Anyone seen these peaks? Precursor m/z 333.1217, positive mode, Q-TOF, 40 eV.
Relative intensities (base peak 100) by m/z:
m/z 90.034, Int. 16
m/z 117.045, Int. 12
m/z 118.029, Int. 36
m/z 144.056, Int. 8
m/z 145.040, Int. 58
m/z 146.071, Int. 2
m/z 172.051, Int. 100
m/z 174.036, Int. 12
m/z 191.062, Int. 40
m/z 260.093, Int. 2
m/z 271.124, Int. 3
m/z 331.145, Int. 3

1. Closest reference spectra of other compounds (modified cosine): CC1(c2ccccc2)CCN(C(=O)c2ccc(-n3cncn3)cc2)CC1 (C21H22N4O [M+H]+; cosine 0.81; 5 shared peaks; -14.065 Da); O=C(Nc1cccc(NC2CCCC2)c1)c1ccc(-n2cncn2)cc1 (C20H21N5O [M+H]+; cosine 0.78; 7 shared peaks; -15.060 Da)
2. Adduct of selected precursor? [M+H]+
3. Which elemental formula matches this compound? C16H12N8O
4. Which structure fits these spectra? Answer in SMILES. O=C(Nc1cccc(-n2cnnn2)c1)c1ccc(-n2cncn2)cc1
5. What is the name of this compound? N-[3-(1H-1,2,3,4-tetrazol-1-yl)phenyl]-4-(1H-1,2,4-triazol-1-yl)benzamide
